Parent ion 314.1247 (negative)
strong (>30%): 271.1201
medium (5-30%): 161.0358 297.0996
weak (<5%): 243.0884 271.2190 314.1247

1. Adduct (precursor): [M-H]-
2. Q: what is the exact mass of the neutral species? 315.1331
3. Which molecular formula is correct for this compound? C15H17N5O3
4. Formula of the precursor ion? C15H16N5O3-
5. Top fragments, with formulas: 297.0996 C15H13N4O3-; 271.1201 C14H15N4O2-; 161.0358 C8H5N2O2-
6. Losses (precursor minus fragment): H3N (ammonia) to 297.0996; CHNO (isocyanic acid) to 271.1201
7. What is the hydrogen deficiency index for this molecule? 10
8. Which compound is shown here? N-{3-[(carbamoylamino)carbonyl]phenyl}-1-ethyl-3-methyl-1H-pyrazole-5-carboxamide
9. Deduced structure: CCn1nc(C)cc1C(=O)Nc1cccc(C(=O)NC(N)=O)c1
10. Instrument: Bruker timsTOF Pro 2
11. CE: 20 eV
12. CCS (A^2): 179.2
